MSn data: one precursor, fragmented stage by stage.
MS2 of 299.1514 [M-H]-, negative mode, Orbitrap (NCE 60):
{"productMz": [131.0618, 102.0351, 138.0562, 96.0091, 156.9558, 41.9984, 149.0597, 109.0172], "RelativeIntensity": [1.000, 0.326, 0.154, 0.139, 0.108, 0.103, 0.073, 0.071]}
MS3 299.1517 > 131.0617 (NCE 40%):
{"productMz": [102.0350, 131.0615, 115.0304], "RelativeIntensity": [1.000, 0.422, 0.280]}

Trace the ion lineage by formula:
C16H19N4O2- -(C8H12N2O2)-> C8H7N2-
Q: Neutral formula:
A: C16H20N4O2
Q: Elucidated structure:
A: CCN1CC(C(=O)NCc2nc3ccccc3n2C)CC1=O
Q: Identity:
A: 1-ethyl-N-[(1-methyl-1H-1,3-benzodiazol-2-yl)methyl]-5-oxopyrrolidine-3-carboxamide
